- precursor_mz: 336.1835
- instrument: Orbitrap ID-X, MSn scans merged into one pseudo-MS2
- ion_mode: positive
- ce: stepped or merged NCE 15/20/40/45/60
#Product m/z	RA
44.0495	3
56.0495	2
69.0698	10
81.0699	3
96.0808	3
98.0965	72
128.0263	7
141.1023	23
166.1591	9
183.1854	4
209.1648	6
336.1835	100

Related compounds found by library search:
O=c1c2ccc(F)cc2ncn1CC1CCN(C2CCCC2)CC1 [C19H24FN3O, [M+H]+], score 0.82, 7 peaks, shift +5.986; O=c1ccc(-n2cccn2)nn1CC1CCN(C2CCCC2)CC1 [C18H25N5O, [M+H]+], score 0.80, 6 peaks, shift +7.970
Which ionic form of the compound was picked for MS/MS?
[M+H]+
Deduce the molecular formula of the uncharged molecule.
C18H26ClN3O
Best-matching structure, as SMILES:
O=C(NCC1CCN(C2CCCC2)CC1)Nc1ccccc1Cl
